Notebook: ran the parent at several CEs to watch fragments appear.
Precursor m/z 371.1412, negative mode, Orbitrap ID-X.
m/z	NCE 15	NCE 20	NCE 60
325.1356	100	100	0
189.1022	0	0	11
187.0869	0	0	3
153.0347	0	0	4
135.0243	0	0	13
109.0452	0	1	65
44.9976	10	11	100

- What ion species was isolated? [M+HCOO]-
- What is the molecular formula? C19H19FN2O2
- Elucidated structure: Cc1ccc(NC(=O)Cc2ccc(F)cc2)cc1N1CCCC1=O
